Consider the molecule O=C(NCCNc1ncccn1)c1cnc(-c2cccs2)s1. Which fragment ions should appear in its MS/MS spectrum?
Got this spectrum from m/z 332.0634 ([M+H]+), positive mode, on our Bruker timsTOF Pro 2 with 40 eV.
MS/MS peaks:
96.0561 = 3%
122.0062 = 3%
122.0717 = 12%
165.9785 = 100%
193.9735 = 55%
237.0155 = 17%
